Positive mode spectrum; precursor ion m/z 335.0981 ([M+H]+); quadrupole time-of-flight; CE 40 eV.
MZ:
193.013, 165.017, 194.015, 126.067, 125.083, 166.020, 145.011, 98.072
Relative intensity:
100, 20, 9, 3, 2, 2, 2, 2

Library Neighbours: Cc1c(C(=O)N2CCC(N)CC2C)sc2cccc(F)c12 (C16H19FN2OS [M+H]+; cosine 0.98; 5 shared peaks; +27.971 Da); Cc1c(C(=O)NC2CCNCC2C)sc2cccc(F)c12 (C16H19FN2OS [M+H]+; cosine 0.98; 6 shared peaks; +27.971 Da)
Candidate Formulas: C9H15ClN8O4 (+1.0 ppm), C15H15FN4O2S (+2.5 ppm), C11H21ClF2N2O3S (-6.4 ppm), C20H15FN2S (-9.5 ppm), C13H14F4N4S (+9.9 ppm); 93 CHNOPSFCl formulas within 10 ppm
Formula: C15H15FN4O2S
Fragments: 193.013 C10H6FOS+, 165.017 C9H6FS+
Smiles: Cc1nc(C(CO)NC(=O)c2sc3cccc(F)c3c2C)n[nH]1
